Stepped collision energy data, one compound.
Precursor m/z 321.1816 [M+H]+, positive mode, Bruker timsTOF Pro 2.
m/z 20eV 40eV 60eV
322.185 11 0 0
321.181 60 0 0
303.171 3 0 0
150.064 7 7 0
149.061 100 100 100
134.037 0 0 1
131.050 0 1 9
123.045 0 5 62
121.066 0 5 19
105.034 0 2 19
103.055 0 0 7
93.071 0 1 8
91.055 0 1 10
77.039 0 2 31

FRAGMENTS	149.061 C9H9O2+; 123.045 C7H7O2+; 121.066 C8H9O+; 105.034 C7H5O+; 91.055 C7H7+; 77.039 C6H5+
FORMULA	C17H24N2O4
SMILES	CNC(=O)CC1(O)CCCN(Cc2ccc3c(c2)OCCO3)C1
